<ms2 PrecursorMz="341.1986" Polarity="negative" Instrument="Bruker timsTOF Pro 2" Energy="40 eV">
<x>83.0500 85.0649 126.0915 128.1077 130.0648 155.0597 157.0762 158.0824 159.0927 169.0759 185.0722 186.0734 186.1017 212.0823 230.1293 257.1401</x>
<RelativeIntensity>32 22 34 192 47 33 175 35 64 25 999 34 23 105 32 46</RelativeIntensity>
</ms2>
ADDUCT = [M-H]-
FORMULA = C19H26N4O2
SMILES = Cc1ccc(-n2cc(NC(=O)N(C)CC3(O)CCCC3)cn2)c(C)c1
